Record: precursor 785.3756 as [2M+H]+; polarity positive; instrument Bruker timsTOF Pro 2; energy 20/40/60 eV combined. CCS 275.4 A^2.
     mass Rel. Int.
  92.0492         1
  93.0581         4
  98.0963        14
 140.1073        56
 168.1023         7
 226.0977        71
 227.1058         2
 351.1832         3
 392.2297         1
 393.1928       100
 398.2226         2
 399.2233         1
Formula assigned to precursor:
C44H49N8O6+
Assigned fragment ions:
393.1928 C22H25N4O3+, 226.0977 C13H12N3O+, 140.1073 C8H14NO+, 98.0963 C6H12N+, 93.0581 C6H7N+
m/z 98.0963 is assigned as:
C6H12N+
Give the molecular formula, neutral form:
C22H24N4O3
Can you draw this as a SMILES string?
CC(=O)NC(c1nc(-c2ccc(OCc3cccnc3)cc2)no1)C1CCCC1
